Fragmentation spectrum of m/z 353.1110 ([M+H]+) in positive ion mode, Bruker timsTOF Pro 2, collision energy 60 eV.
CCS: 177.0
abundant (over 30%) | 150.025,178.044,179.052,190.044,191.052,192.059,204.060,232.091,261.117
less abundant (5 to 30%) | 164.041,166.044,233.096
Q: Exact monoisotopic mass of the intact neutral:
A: 352.1028
Q: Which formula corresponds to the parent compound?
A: C15H20N4O2S2
Q: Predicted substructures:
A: aniline nitrogen, sulfonamide, piperidine, thiophene, pyrimidine
Q: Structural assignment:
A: Cc1csc2ncnc(N3CCC(N4CCCS4(=O)=O)CC3)c12
